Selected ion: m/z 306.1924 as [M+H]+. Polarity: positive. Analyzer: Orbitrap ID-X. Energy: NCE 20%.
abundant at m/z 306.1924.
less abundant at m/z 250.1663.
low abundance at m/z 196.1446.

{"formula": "C15H23N5O2", "precursor_ion": "C15H24N5O2+", "fragments": "250.1663 C12H20N5O+", "groups": "amide; piperazine; morpholine", "smiles": "CCC(=O)N1CCN(c2cc(N3CCOCC3)cnn2)CC1"}
